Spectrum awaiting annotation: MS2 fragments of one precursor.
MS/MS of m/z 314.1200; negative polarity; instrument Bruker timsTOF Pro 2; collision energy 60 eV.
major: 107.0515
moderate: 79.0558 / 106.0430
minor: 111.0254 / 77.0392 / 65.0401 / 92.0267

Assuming [M-H]-, what neutral mass results? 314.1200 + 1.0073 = 315.1273 Da.
formula_candidates=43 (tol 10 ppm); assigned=C18H18FNO3; error=+0.6 ppm; rdbe=10
Interpretation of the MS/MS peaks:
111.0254 C6H4FO-, loss of C12H13NO2
106.0430 C7H6O-, loss of C11H11FNO2
79.0558 C6H7-, loss of C12H10FNO3
Bond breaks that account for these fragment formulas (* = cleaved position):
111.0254 *Oc1c(*)cccc1F
106.0430 *Cc1cccc(O)c1
79.0558 *c1cccc(*)c1
Candidate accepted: O=C(Cc1cccc(O)c1)NC1CCCOc2c(F)cccc21, C18H18FNO3.
